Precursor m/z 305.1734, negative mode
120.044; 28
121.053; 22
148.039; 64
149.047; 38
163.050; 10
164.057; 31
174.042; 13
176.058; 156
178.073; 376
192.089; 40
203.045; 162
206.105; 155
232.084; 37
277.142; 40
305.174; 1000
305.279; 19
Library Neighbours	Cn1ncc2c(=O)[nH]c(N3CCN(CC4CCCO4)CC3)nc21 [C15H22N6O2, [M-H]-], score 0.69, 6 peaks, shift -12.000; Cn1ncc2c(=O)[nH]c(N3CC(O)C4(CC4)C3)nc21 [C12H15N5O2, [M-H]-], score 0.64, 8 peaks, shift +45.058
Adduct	[M-H]-
Candidate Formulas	C14H22N6O2 (+0.8 ppm), C16H28F2OS (-7.2 ppm), C18H26O4 (-7.9 ppm), C12H21F3N6 (+8.8 ppm); 19 CHNOPSFCl formulas within 10 ppm
Formula	C14H22N6O2
Fragments	277.142 C12H17N6O2-, 206.105 C9H12N5O-, 203.045 C8H5N5O2-, 178.073 C7H8N5O-, 176.058 C7H6N5O-
Groups	amide, pyrazole, pyrimidine
Smiles	CCN(CC(=O)NC(C)(C)C)c1nc2c(cnn2C)c(=O)[nH]1
Instrument	Bruker timsTOF Pro 2
Collision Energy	20/40/60 eV combined
Ccs	173.9
